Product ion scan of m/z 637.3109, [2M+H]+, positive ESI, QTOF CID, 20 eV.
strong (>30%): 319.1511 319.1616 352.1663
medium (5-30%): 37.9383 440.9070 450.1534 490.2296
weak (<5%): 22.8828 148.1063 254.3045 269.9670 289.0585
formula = C16H22N4OS
